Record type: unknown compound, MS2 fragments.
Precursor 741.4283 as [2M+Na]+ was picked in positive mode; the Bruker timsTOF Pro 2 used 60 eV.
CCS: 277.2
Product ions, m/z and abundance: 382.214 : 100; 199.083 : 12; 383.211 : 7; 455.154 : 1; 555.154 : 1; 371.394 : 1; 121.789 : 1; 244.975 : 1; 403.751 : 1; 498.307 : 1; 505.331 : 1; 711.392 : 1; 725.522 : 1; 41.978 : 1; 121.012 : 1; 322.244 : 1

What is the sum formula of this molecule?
C20H29N3O3
Which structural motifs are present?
amide; urea; benzene ring
Enter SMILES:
c1cc(NC(=O)NC2CCOC(CC(C)C)C2)cc(C(=O)NC2CC2)c1
Which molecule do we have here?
N-cyclopropyl-3-({[2-(2-methylpropyl)oxan-4-yl]carbamoyl}amino)benzamide
